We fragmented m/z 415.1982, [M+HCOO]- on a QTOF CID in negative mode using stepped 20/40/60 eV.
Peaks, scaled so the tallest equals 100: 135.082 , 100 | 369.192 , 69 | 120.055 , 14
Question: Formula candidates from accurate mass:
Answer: C20H26N4O3 (-1.3 ppm), C17H32F2O4S (+2.9 ppm), C18H31N2O4P (-5.8 ppm); 57 CHNOPSFCl formulas within 10 ppm
Question: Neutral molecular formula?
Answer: C20H26N4O3
Question: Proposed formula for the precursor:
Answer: C21H27N4O5-
Question: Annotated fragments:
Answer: 369.192 C20H25N4O3-; 135.082 C9H11O-; 120.055 C6H6N3-
Question: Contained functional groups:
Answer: amide, lactam, benzene ring, pyrazole
Question: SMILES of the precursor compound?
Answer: Cc1cc(N2CCC(NC(=O)COc3cccc(C(C)C)c3)C2=O)n(C)n1
